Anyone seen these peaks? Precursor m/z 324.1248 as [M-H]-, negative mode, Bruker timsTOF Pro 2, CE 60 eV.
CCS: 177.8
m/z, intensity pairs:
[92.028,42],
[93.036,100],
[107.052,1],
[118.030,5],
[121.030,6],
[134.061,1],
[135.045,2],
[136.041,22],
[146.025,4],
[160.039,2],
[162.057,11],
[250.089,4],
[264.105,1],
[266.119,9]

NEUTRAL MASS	325.1314
CANDIDATE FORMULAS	C11H21ClFN5O3 (+1.2 ppm), C19H19NO4 (+2.1 ppm), C13H21F2NO6 (-5.0 ppm), C9H18ClF2N9 (-6.5 ppm), C8H20F4N5O2P (+9.2 ppm); 44 CHNOPSFCl formulas within 10 ppm
FORMULA	C19H19NO4
FRAGMENTS	266.119 C17H16NO2-; 162.057 C9H8NO2-; 136.041 C7H6NO2-; 93.036 C6H5O-; 92.028 C6H4O-
SMILES	CC1Cc2ccccc2CN1C(=O)c1cccc(OCC(=O)O)c1
